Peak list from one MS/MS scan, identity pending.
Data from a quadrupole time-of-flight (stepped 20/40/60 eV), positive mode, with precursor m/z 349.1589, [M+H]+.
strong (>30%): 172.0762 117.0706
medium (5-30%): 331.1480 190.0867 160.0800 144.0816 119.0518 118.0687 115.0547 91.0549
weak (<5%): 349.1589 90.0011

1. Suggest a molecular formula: C18H24N2O3S
2. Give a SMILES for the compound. CCC(CC)NC(=O)CS(=O)Cc1coc(-c2ccc(C)cc2)n1
